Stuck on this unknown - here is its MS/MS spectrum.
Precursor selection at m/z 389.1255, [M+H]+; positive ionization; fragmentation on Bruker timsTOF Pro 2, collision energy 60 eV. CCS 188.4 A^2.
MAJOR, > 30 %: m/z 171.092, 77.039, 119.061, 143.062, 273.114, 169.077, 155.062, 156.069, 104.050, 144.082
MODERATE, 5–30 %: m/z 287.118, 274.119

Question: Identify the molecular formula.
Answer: C21H16N4O4
Question: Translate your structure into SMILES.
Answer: Cc1cccc2c1N1C(=O)CCC1(C(=O)O)n1nc(-c3ccccc3)c(=O)nc1-2
